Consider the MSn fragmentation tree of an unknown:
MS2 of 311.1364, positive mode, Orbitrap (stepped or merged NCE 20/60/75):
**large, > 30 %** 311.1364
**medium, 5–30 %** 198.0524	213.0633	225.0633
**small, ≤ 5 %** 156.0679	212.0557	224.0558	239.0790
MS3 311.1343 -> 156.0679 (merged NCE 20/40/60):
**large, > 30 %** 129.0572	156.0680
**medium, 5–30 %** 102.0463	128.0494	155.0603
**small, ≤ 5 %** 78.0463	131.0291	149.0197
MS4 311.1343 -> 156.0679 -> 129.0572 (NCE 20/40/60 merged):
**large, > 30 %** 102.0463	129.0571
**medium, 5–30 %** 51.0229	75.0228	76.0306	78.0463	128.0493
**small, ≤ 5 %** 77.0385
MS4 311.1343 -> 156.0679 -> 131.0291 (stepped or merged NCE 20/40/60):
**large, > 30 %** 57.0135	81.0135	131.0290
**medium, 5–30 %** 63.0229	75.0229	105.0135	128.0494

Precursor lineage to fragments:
C16H18F3N2O+ -(C6H10F3O)-> C10H8N2+ -(CHN)-> C9H7N+
ADDUCT: [M+H]+
FORMULA: C16H17F3N2O
SMILES: OCC1CCCN(c2ccnc3cc(C(F)(F)F)ccc23)C1
NAME: {1-[7-(trifluoromethyl)quinolin-4-yl]piperidin-3-yl}methanol
